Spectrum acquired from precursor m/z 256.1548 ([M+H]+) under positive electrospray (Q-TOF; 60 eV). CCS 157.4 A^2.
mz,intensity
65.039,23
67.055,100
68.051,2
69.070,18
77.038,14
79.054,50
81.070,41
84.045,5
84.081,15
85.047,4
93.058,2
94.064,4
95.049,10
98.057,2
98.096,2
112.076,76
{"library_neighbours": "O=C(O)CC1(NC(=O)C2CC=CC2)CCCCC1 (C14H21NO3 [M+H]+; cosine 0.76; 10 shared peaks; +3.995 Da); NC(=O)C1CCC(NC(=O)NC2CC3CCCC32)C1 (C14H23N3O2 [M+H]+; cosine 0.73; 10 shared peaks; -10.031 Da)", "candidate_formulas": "C13H21NO4 (+1.8 ppm), C14H17N5 (-3.4 ppm), C8H22ClN5O2 (+5.2 ppm), C11H18FN5O (-7.9 ppm); 8 CHNOPSFCl formulas within 10 ppm", "formula": "C13H21NO4", "precursor_ion": "C13H22NO4+", "rdbe": "4", "smiles": "CC1CC(C(=O)NC2CCC(C(=O)O)C2)CCO1"}
